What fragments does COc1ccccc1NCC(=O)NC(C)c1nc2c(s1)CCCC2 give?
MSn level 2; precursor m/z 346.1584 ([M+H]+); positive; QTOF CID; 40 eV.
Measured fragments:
- + [≤ 5 %]: 79.055, 113.042, 120.045, 138.038
- ++ [5–30 %]: 121.053, 136.076
- +++ [> 30 %]: 166.069
Ion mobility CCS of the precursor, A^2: 184.1
